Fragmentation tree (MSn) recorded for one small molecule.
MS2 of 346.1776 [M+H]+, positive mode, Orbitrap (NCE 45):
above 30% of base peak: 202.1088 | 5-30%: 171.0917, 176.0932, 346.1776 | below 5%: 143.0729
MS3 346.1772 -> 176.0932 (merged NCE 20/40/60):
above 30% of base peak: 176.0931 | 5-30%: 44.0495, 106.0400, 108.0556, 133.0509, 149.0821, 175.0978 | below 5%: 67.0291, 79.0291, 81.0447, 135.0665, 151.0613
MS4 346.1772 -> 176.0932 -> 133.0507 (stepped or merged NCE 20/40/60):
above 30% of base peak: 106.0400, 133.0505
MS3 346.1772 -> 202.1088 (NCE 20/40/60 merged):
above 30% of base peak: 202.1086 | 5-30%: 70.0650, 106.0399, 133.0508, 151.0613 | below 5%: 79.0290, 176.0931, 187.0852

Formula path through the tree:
C19H20N7+ -(C11H10N2)-> C8H10N5+ -(C2H5N)-> C6H5N4+
C19H20N7+ -(C9H8N2)-> C10H12N5+
FORMULA: C19H19N7
SMILES: Cn1cnc2ncnc(N3CCN(c4ccnc5ccccc45)CC3)c21
NAME: 4-[4-(7-methyl-7H-purin-6-yl)piperazin-1-yl]quinoline
